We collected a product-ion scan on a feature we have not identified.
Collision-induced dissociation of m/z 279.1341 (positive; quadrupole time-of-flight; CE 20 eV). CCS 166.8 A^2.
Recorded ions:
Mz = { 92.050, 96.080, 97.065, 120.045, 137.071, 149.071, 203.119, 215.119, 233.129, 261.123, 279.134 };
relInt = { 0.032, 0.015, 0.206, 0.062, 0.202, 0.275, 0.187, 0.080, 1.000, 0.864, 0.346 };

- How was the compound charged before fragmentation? [M+H]+
- Computed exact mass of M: 278.1267
- What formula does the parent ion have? C14H19N2O4+
- Major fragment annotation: 261.123 C14H17N2O3+, 233.129 C13H17N2O2+, 215.119 C13H15N2O+, 203.119 C12H15N2O+, 149.071 C8H9N2O+, 137.071 C7H9N2O+, 120.045 C7H6NO+, 97.065 C6H9O+
- What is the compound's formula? C14H18N2O4
- Output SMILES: Cc1cccc(C(=O)NCC2(C(=O)O)CCOCC2)n1
